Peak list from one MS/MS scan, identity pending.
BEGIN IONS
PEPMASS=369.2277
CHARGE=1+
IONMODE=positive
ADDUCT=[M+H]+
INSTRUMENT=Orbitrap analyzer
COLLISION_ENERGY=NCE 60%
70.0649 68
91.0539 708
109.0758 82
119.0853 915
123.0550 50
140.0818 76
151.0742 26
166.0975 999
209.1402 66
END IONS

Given [M+H]+, one obtains M = 369.2277 - 1.0073 = 368.2204 Da.
21 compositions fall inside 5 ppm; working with C21H28N4O2 (-2.2 ppm; RDBE 10).
Which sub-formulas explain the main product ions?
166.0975 C8H12N3O+, loss of C13H17NO
140.0818 C6H10N3O+, loss of C15H19NO
119.0853 C9H11+, loss of C12H18N4O2
109.0758 C6H9N2+, loss of C15H20N2O2
70.0649 C4H8N+, loss of C17H21N3O2
Record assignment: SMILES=COc1cc(C)nc(N2CCN(C(=O)CC(C)(C)c3ccccc3)CC2)n1; formula=C21H28N4O2
